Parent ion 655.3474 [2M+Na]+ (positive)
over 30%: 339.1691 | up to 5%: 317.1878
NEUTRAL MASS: 316.1787
FORMULA: C18H24N2O3
FRAGMENTS: 339.1691 C18H24N2NaO3+
INSTRUMENT: Bruker timsTOF Pro 2
COLLISION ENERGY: 40 eV
CCS: 247.7
